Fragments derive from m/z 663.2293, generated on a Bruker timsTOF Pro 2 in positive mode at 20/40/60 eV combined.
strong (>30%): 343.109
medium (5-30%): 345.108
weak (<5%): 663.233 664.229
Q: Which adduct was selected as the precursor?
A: [2M+Na]+
Q: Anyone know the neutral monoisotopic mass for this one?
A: 320.1195
Q: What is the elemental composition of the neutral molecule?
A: C16H20N2O3S
